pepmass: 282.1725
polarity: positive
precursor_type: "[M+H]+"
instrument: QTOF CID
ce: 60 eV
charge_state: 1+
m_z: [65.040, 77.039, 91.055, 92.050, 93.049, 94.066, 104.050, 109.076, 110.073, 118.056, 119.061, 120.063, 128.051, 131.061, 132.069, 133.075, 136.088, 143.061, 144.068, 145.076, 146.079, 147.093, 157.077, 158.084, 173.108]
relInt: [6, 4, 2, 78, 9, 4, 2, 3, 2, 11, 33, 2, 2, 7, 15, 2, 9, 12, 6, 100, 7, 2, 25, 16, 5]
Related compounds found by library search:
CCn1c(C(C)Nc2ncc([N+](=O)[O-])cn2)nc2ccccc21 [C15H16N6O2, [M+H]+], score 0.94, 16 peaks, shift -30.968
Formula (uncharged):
C16H19N5
Fragment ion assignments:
158.084 C10H10N2+, 157.077 C10H9N2+, 145.076 C9H9N2+, 143.061 C9H7N2+, 136.088 C7H10N3+, 132.069 C8H8N2+, 131.061 C8H7N2+, 119.061 C7H7N2+
Canonical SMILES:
c12ccccc1n(CC)c(C(C)Nc1ncc(C)cn1)n2
